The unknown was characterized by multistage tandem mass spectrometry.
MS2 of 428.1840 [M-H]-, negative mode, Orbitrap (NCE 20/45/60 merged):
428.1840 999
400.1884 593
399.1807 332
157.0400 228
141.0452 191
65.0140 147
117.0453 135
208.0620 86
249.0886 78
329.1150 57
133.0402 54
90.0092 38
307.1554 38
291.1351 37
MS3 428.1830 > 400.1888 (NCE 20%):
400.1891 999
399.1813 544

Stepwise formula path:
C23H22N7O2- -(CO)-> C22H22N7O-
formula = C23H23N7O2
smiles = c1ccc(-n2ncc3c(Nc4ccc5c(c4)OCO5)nc(N4CCN(C)CC4)nc32)cc1
